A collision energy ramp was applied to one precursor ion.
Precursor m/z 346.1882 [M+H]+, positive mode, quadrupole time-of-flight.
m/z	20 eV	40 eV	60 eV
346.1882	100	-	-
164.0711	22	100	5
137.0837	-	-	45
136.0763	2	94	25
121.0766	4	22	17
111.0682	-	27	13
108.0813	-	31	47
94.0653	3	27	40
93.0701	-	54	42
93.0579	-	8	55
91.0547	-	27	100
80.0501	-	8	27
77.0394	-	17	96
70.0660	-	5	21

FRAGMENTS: 164.0711 C9H10NO2+; 137.0837 C6H9N4+; 136.0763 C8H10NO+; 121.0766 C7H9N2+; 108.0813 C7H10N+; 94.0653 C6H8N+; 93.0579 C6H7N+; 80.0501 C5H6N+
FORMULA: C17H23N5O3
SMILES: COC1CN(C(=O)c2cc(O)nc(C(C)C)c2)CC1c1cn(C)nn1
